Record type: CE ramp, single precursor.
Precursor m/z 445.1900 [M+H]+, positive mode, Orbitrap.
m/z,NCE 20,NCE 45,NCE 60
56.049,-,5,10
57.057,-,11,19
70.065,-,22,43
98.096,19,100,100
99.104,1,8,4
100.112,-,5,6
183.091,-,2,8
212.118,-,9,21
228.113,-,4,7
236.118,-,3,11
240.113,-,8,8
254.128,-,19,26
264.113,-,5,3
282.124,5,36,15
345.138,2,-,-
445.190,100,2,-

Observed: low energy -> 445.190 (C22H29N4O4S+) base peak; high energy -> 98.096 (C6H12N+) base peak.
Q: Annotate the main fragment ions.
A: 282.124 C16H16N3O2+; 254.128 C15H16N3O+; 236.118 C15H14N3+; 212.118 C13H14N3+; 98.096 C6H12N+; 70.065 C4H8N+; 57.057 C3H7N+
Q: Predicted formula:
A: C22H28N4O4S
Q: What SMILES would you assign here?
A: CCc1nn2c(c1-c1ccc(C)c(S(=O)(=O)N3CCCCCC3)c1)NC(=O)CCC2=O
Q: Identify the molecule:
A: 3-[3-(AZEPANE-1-SULFONYL)-4-METHYLPHENYL]-2-ETHYL-4H,5H,6H,7H,8H-PYRAZOLO[1,5-A][1,3]DIAZEPINE-5,8-DIONE
